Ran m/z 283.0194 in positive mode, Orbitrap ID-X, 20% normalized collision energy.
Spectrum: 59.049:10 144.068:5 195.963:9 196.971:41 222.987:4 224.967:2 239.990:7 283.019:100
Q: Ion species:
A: [M+H]+
Q: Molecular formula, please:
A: C10H11BrN4O
Q: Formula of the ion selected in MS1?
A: C10H12BrN4O+
Q: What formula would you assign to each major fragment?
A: 59.049 C3H7O+
Q: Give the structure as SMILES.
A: COCCn1cc(-c2cncc(Br)c2)nn1
